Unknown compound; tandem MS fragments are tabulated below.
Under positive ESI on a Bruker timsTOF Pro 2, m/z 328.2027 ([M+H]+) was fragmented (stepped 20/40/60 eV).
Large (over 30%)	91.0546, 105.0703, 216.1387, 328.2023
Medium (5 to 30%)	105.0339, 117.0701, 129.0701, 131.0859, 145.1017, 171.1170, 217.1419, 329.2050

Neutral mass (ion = [M+H]+): 328.2027 - 1.0073 = 327.1954 Da.
Q: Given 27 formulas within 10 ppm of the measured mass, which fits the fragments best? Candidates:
C16H26FN3O3 -1.2 ppm, 58%
C19H25N3O2 +2.3 ppm, 90%
C14H26ClN7 +4.9 ppm, 85%
C12H22FN9O +7.0 ppm, 90%
Coverage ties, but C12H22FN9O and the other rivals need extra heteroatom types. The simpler C19H25N3O2 is right (+2.3 ppm; RDBE 9).
Top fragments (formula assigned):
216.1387 C14H18NO+, loss of C5H8N2O
171.1170 C13H15+, loss of C6H11N3O2
145.1017 C11H13+, loss of C8H13N3O2
131.0859 C10H11+, loss of C9H15N3O2
129.0701 C10H9+, loss of C9H17N3O2
117.0701 C9H9+, loss of C10H17N3O2
105.0703 C8H9+, loss of C11H17N3O2
91.0546 C7H7+, loss of C12H19N3O2
Candidate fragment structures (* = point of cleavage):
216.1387 *C(=O)N1CCCC(C)(c2ccccc2)CC1
171.1170 *CCCC(C)(CC*)c1ccccc1
105.0703 *C(*)(C)c1ccccc1
Name: N-(3,5-dimethyl-1,2-oxazol-4-yl)-4-methyl-4-phenylazepane-1-carboxamide; Formula: C19H25N3O2; SMILES: Cc1noc(C)c1NC(=O)N1CCCC(C)(c2ccccc2)CC1
